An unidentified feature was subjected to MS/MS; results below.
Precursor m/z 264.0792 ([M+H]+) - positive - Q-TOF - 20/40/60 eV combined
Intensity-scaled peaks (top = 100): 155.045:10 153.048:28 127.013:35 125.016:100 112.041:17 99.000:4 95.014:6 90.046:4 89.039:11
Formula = C14H14ClNO2
Groups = amide; benzene ring; furan; aryl chloride
Smiles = CCC(NC(=O)c1ccoc1)c1ccc(Cl)cc1
